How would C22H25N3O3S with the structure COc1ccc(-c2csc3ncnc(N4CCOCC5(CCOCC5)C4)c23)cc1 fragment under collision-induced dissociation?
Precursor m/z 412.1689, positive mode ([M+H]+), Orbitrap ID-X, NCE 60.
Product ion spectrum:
# abundant
269.0614 284.0852 [C15H14N3OS+]
# less abundant
55.0540 [C4H7+] 81.0695 [C6H9+] 213.0353 [C11H7N3S+] 214.0431 [C11H8N3S+] 240.0585 [C13H10N3S+] 241.0667 242.0503 [C13H10N2OS+] 243.0582 [C13H11N2OS+] 256.0536 [C13H10N3OS+] 257.0739 [C14H13N2OS+] 268.0538 [C14H10N3OS+] 270.0695 [C14H12N3OS+]
# low abundance
79.0538 [C6H7+] 178.0432 [C8H8N3S+] 208.0864 215.0509 [C11H9N3S+] 226.0432 [C12H8N3S+] 255.0571 [C14H11N2OS+]
